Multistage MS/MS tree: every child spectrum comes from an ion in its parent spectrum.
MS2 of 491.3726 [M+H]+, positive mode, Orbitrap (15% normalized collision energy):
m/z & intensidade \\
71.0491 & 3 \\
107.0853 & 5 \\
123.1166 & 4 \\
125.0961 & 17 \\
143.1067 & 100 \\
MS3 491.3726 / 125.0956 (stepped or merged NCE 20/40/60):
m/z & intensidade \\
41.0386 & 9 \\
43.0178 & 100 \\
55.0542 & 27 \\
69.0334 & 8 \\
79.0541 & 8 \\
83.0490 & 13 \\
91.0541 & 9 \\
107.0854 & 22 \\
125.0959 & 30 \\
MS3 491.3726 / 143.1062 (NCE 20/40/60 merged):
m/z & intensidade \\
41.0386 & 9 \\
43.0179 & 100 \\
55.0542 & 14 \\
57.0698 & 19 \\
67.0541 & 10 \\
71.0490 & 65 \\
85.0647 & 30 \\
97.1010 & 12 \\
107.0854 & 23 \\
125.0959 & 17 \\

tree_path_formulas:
C30H51O5+, minus C22H38O4 gives C8H13O+
C30H51O5+, minus C22H36O3 gives C8H15O2+
Q: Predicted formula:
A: C30H50O5
Q: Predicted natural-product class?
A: Terpenoids / Triterpenoids / Cycloartane triterpenoids
Q: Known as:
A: Cycloastragenol
Q: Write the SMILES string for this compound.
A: CC(C)(O)C1CCC(C)(C2C(O)CC3(C)C4CC(O)C5C(C)(C)C(O)CCC56CC46CCC23C)O1
